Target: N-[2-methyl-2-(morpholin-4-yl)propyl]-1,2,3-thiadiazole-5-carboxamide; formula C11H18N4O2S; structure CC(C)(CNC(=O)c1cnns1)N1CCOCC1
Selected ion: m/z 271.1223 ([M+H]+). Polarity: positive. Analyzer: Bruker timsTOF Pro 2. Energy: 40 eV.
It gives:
m/z | 123.069 | 88.076 | 84.975 | 94.065 | 111.027 | 108.045 | 70.065 | 72.081 | 77.039 | 95.074 | 128.107 | 98.061 | 79.054 | 139.021 | 113.030 | 142.123
Abund | 100 | 71 | 64 | 42 | 37 | 28 | 24 | 21 | 21 | 21 | 18 | 17 | 17 | 14 | 13 | 12
annotation | - | C4H10NO+ | - | C6H8N+ | - | C6H6NO+ | C4H8N+ | C4H10N+ | - | C6H9N+ | C7H14NO+ | C5H8NO+ | C6H7+ | - | - | C8H16NO+
CCS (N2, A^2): 160.7
